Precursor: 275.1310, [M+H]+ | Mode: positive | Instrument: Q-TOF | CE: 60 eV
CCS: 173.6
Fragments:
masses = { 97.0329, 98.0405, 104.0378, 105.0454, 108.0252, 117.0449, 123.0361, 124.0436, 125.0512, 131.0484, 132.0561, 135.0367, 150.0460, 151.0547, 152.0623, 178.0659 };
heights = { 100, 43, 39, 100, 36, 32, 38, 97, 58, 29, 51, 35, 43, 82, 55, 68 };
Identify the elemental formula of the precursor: C14H16FN4O+. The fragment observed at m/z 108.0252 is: C6H3FN+. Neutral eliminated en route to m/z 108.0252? C8H13N3O. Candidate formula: C14H15FN4O. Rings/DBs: 9. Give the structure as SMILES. CC1(C)CC1C(=O)Nc1ccc(-n2cncn2)c(F)c1.
